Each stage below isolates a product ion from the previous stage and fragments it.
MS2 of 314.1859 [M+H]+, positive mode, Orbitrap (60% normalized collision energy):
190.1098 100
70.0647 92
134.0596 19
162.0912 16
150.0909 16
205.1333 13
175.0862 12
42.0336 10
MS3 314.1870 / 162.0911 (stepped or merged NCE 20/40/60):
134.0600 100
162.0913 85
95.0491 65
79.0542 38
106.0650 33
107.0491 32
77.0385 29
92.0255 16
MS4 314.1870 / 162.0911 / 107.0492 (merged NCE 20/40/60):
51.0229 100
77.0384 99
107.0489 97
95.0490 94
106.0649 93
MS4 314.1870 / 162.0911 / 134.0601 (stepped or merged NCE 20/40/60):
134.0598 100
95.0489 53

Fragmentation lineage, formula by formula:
C18H24N3O2+, minus C8H12N2O gives C10H12NO+, minus C3H5N gives C7H7O+
C18H24N3O2+, minus C8H12N2O gives C10H12NO+, minus C2H4 gives C8H8NO+
1. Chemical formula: C18H23N3O2
2. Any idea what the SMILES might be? COc1ccccc1N1CCN(Cc2cc(C3CC3)on2)CC1
